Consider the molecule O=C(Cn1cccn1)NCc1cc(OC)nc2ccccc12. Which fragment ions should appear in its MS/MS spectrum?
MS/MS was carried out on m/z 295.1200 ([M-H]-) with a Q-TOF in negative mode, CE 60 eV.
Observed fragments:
67.030(999) 143.035(365) 158.061(79) 141.043(49) 158.058(49)
Ion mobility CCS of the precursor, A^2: 174.4
